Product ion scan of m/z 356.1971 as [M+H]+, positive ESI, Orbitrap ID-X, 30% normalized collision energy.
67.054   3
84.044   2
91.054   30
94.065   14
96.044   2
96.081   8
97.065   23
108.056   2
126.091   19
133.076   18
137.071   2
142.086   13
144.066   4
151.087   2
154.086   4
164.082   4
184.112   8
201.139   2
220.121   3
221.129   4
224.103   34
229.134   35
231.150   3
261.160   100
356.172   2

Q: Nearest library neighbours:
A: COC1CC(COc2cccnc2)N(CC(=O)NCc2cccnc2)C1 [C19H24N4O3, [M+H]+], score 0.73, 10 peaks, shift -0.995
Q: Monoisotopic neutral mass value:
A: 355.1896
Q: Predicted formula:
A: C20H25N3O3
